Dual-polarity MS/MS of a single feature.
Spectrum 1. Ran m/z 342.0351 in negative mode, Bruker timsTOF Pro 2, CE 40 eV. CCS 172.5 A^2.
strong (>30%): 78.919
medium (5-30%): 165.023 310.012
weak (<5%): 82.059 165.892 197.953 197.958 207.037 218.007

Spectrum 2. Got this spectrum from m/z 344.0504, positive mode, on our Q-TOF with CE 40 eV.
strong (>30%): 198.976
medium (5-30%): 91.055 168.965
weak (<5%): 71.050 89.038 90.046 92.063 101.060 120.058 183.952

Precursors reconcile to 343.0424 from 342.0351 as [M-H]-, 343.0431 from 344.0504 as [M+H]+.
Q: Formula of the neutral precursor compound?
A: C14H18BrNO4
Q: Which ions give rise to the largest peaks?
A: from the [M+H]+ precursor, 198.976 C8H8BrO+, 168.965 C7H6Br+, 101.060 C5H9O2+, 91.055 C7H7+, 71.050 C4H7O+
Q: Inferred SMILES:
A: COc1cc(Br)cc(CNC(=O)C2(OC)CCOC2)c1
Q: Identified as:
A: N-[(3-bromo-5-methoxyphenyl)methyl]-3-methoxyoxolane-3-carboxamide
